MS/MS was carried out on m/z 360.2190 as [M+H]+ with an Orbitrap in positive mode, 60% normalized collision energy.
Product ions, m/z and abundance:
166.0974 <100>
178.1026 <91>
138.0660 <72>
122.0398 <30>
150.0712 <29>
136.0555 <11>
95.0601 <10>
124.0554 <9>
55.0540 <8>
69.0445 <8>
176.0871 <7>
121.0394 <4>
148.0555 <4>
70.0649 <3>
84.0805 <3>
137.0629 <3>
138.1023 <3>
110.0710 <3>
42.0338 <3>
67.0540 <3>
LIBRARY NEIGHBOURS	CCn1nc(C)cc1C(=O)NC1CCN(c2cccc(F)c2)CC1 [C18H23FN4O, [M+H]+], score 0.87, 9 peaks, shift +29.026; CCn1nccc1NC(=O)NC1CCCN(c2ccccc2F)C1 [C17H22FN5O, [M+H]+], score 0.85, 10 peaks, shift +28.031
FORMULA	C19H26FN5O
SMILES	CCn1nc(C)c(NC(=O)NC2CCCN(c3ccccc3F)C2)c1C
